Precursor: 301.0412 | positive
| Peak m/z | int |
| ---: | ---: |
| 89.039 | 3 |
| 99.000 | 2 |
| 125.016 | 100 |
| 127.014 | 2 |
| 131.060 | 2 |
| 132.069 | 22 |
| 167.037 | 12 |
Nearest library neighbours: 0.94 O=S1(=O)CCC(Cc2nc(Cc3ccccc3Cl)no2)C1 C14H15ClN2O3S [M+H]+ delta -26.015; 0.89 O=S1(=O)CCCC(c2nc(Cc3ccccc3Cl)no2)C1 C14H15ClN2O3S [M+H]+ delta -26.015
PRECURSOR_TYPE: [M+H]+
Proposed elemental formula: C12H13ClN2O3S
Which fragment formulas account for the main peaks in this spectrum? 167.037 C8H8ClN2+; 132.069 C8H8N2+; 125.016 C7H6Cl+; 89.039 C7H5+
Structure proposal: CS(=O)(=O)CCc1nc(Cc2ccccc2Cl)no1
Name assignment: 3-[(2-chlorophenyl)methyl]-5-(2-methanesulfonylethyl)-1,2,4-oxadiazole
Which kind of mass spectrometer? Bruker timsTOF Pro 2
Which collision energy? 40 eV
Collision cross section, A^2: 160.7
